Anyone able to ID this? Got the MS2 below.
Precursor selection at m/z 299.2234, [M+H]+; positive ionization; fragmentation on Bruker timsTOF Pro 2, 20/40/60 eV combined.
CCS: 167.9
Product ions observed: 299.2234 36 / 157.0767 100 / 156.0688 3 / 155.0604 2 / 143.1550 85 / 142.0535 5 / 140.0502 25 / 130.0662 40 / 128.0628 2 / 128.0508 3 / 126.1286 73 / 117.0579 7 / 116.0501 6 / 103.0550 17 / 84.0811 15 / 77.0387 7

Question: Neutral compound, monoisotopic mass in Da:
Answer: 298.2157
Question: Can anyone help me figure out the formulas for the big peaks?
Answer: 157.0767 C10H9N2+; 156.0688 C10H8N2+; 143.1550 C8H19N2+; 142.0535 C9H6N2+; 140.0502 C10H6N+; 126.1286 C8H16N+; 84.0811 C5H10N+; 77.0387 C6H5+
Question: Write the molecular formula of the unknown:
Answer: C18H26N4
Question: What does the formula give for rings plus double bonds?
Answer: 8
Question: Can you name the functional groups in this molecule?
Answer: secondary amine; tertiary amine; benzene ring; piperidine; pyrazole
Question: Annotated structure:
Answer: CC(C)N1CCC(NCc2c[nH]nc2-c2ccccc2)CC1
